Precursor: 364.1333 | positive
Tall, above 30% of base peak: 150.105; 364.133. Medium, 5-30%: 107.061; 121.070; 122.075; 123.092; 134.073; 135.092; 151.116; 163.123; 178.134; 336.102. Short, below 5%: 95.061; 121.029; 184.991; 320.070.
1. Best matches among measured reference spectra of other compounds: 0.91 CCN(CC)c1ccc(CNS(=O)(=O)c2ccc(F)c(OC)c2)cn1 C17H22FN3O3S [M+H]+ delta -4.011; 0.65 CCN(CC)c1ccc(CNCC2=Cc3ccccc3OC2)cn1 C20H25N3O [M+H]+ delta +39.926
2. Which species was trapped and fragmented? [M+H]+
3. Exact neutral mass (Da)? 363.1253
4. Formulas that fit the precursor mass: C15H15F2N7O2 (+1.4 ppm), C17H21N3O4S (+2.1 ppm), C19H22ClNO4 (+6.3 ppm), C14H23ClFN5OS (-9.8 ppm); 94 CHNOPSFCl formulas within 10 ppm
5. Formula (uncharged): C17H21N3O4S
6. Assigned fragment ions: 178.134 C10H16N3+; 163.123 C10H15N2+; 135.092 C8H11N2+
7. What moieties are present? sulfonamide, benzene ring, pyridine
8. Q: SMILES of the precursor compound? CCN(CC)c1ccc(CNS(=O)(=O)c2cccc3c2OCO3)cn1
9. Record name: N-{[6-(diethylamino)pyridin-3-yl]methyl}-1,3-dioxaindane-4-sulfonamide
10. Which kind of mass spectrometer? Bruker timsTOF Pro 2
11. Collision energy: 20/40/60 eV combined
12. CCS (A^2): 190.2
